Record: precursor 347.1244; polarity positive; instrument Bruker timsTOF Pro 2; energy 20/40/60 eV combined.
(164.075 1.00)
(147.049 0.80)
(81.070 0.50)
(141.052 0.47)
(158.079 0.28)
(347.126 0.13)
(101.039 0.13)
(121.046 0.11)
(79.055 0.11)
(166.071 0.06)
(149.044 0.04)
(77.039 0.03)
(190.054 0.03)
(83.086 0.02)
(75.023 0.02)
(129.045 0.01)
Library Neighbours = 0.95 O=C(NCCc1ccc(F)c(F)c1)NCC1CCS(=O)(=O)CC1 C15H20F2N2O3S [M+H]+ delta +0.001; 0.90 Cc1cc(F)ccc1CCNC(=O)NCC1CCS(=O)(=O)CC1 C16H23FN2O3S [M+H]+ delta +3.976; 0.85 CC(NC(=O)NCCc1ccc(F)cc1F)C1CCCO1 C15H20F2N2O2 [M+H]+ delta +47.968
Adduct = [M+H]+
Neutral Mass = 346.1163
Candidate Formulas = C15H20F2N2O3S (+2.5 ppm), C16H27O2PS2 (-5.4 ppm), C8H21ClFN8O2P (-7.6 ppm), C13H28FO3PS2 (-8.7 ppm); 89 CHNOPSFCl formulas within 10 ppm
Formula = C15H20F2N2O3S
Fragments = 164.075 C6H14NO2S+, 158.079 C8H10F2N+, 147.049 C6H11O2S+, 141.052 C8H7F2+, 81.070 C6H9+
Smiles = O=C(NCCc1c(F)cccc1F)NCC1CCS(=O)(=O)CC1
